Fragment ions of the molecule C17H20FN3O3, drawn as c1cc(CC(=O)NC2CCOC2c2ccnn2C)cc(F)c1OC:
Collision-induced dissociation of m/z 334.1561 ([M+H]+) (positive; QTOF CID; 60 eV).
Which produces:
#m/z | abundance
77.039 | 16
83.061 | 18
95.061 | 14
96.038 | 9
105.034 | 15
109.043 | 11
139.056 | 100
151.088 | 19
Collision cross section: 178.9
